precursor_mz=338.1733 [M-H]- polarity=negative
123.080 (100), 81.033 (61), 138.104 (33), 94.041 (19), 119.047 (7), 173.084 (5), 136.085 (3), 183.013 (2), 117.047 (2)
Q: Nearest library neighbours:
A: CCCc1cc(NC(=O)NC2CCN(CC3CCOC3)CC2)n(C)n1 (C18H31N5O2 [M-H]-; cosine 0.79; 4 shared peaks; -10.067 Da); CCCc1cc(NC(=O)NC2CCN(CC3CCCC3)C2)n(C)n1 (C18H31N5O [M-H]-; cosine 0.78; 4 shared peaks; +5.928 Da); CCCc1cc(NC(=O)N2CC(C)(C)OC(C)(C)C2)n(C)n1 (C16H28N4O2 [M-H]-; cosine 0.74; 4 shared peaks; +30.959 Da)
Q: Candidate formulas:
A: C17H21N7O (-0.5 ppm), C14H27F2N3O2S (+4.0 ppm), C16H34ClNS2 (-4.6 ppm); 31 CHNOPSFCl formulas within 10 ppm
Q: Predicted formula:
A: C17H21N7O
Q: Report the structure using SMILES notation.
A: CCCc1cc(NC(=O)Nc2ccn(Cc3ccncc3)n2)n(C)n1
Q: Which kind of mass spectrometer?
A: Bruker timsTOF Pro 2
Q: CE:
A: 60 eV
Q: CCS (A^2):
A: 220.1
